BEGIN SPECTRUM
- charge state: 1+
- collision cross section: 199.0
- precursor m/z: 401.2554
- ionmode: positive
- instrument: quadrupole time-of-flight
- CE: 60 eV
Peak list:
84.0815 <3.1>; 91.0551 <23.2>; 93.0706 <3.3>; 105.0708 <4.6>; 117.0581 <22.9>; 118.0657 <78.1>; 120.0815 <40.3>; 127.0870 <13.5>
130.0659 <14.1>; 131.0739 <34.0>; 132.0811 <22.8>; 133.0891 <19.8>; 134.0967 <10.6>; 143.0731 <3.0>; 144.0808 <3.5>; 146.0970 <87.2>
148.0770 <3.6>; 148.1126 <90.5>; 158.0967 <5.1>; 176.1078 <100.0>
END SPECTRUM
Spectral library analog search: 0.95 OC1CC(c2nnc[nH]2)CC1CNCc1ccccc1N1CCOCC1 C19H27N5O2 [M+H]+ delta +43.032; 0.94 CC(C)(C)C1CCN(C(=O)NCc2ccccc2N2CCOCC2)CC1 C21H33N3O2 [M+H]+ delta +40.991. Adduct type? [M+H]+. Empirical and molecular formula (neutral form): C22H32N4O3. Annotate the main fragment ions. 176.1078 C11H14NO+; 148.1126 C10H14N+; 146.0970 C10H12N+; 131.0739 C9H9N+; 120.0815 C8H10N+; 118.0657 C8H8N+; 117.0581 C8H7N+; 91.0551 C7H7+. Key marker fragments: 91.0551 = benzyl/tropylium. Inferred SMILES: CN(Cc1ccccc1N1CCOCC1)C(=O)NC1CCN(C(=O)C2CC2)CC1.
